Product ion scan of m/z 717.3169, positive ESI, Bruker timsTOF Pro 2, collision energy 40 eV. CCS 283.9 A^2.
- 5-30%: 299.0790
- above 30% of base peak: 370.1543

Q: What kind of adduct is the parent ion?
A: [2M+Na]+
Q: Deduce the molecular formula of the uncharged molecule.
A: C21H21N3O2
Q: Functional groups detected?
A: amide; tertiary amine; benzene ring; pyrrolidine
Q: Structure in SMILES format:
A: O=C(Nc1ccccc1CN1CCCC1)c1cc(-c2ccccc2)on1
Q: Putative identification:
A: 5-phenyl-N-{2-[(pyrrolidin-1-yl)methyl]phenyl}-1,2-oxazole-3-carboxamide
